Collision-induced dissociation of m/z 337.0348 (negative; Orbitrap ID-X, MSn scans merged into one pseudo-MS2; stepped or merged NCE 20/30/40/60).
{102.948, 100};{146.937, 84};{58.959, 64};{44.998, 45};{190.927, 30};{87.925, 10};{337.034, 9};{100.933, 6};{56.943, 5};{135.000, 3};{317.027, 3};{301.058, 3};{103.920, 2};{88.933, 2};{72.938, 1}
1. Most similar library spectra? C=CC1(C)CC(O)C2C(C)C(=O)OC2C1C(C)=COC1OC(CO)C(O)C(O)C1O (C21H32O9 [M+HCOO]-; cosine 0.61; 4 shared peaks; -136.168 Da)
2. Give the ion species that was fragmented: [M-H]-
3. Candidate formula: C16H10ClF3N2O
